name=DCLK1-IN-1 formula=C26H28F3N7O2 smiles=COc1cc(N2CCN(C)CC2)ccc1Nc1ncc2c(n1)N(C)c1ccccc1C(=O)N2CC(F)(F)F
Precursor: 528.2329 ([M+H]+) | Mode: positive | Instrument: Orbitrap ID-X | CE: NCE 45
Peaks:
58.065|714 [C3H8N+] 70.065|999 [C4H8N+] 71.073|440 [C4H9N+] 72.080|288 [C4H10N+] 149.083|214 162.092|267 [C10H12NO+] 191.118|920 [C11H15N2O+] 206.142|532 340.120|215 399.194|444 430.214|523 528.233|438 [C26H29F3N7O2+]
